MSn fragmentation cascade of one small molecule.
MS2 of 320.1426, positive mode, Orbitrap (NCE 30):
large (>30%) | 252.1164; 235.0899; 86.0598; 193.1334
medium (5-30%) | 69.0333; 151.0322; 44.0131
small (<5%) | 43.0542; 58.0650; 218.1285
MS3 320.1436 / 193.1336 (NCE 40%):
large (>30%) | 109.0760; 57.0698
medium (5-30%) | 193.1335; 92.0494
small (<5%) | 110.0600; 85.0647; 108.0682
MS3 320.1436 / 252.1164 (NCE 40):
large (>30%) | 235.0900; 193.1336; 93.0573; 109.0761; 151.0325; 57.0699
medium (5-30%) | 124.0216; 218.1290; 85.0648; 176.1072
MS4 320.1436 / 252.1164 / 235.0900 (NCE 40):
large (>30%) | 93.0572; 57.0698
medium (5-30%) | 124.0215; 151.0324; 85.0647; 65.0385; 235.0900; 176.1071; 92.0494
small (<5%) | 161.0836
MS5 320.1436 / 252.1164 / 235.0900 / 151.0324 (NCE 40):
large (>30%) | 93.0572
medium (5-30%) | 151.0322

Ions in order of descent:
C16H22N3O2S+, minus C5H5NOS gives C11H17N2O+
C16H22N3O2S+, minus C4H4O gives C12H18N3OS+, minus H3N gives C12H15N2OS+, minus C5H8O gives C7H7N2S+
{"adduct": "[M+H]+", "formula": "C16H21N3O2S", "name": "N-({4-[(3-methylbutanoyl)amino]phenyl}carbamothioyl)cyclopropanecarboxamide", "smiles": "CC(C)CC(=O)Nc1ccc(NC(=S)NC(=O)C2CC2)cc1"}
